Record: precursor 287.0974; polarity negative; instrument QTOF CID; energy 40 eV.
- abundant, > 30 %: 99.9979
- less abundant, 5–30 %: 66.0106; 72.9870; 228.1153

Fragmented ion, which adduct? [M-H]-
Formula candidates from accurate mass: C14H16N4OS (+0.7 ppm), C11H17FN4O2S (-3.3 ppm), C12H21N2O2PS (-5.1 ppm), C16H17ClN2O (+6.0 ppm), C10H16N4O6 (-8.0 ppm); 37 CHNOPSFCl formulas within 10 ppm
Molecular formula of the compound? C14H16N4OS
Propose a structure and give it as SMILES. O=C(NCC1CCCc2ccccc21)Nc1nncs1
